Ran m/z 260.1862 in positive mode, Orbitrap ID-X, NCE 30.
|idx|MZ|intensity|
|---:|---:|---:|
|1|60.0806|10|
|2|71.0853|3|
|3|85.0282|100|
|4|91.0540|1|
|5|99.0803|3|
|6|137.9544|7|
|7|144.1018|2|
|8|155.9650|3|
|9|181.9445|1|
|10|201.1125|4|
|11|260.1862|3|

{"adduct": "[M]+", "neutral_losses": "C3H9N (trimethylamine) to 201.1125", "formula": "C13H26NO4+", "class": "Lipids and lipid-like molecules > Fatty Acyls > Fatty acid esters", "name": "(R)-3-CARBOXY-2-(HEXANOYLOXY)-N,N,N-TRIMETHYLPROPAN-1-AMINIUM", "smiles": "CCCCCC(=O)OC(CC(=O)O)C[N+](C)(C)C", "reported_from": "Homo sapiens"}
